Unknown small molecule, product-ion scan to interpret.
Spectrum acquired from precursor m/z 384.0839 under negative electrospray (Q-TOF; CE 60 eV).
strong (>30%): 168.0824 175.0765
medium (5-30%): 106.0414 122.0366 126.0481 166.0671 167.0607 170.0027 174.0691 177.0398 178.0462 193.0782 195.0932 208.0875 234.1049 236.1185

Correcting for [M-H]-, the parent compound comes out at 384.0839 + 1.0073 = 385.0912 Da.
Of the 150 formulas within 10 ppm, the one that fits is C16H17F2N3O4S (+1.0 ppm, RDBE 9).
With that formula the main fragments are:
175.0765 C11H11O2-, loss of C5H5F2N3O2S
170.0027 C5H4N3O2S-, loss of C11H12F2O2
106.0414 C5H4N3-, loss of C11H12F2O4S
Candidate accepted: c12cc(C(=O)O)cc(S(=O)(=O)Nc3c(C(F)F)n[nH]c3C)c1CCCC2, C16H17F2N3O4S.
